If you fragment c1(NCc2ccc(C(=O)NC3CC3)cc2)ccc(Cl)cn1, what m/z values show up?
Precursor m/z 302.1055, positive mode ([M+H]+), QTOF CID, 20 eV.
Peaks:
129.070/13;
146.097/32;
174.092/29;
217.053/2;
245.048/100;
302.106/19
